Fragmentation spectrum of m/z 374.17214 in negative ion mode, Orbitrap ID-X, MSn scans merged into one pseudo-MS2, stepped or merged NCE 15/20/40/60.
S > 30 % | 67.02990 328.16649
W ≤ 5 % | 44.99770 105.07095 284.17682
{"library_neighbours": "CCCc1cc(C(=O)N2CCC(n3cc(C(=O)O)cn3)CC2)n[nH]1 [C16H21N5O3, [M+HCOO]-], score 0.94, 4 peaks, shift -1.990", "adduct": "[M+HCOO]-", "formula": "C18H23N3O3", "fragments": "328.16649 C18H22N3O3-; 67.02990 C3H3N2-; 44.99770 CHO2-", "neutral_losses": "CH2O2 (formic acid from the adduct) to 328.16649", "smiles": "Cc1ccccc1CNC1CC(Cn2cc(C(=O)O)cn2)CC1O"}
